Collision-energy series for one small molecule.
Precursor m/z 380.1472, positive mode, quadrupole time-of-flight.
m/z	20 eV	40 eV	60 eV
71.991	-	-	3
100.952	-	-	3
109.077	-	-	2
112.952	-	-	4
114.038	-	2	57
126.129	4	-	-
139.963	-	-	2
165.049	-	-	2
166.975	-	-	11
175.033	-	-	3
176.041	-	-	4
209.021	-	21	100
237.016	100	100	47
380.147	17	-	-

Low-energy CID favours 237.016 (C10H9N2OS2+), whereas high-energy CID favours 209.021 (C9H9N2S2+).
- Which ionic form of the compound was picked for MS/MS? [M+H]+
- What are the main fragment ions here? 237.016 C10H9N2OS2+; 209.021 C9H9N2S2+; 166.975 C6H3N2S2+
- Formula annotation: C18H25N3O2S2
- Assigned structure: CC(CO)N(CC1CCC1)C(=O)c1cc2sc(N3CCCC3)nc2s1
- Identify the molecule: N-(cyclobutylmethyl)-N-(1-hydroxypropan-2-yl)-2-(pyrrolidin-1-yl)thieno[2,3-d][1,3]thiazole-5-carboxamide
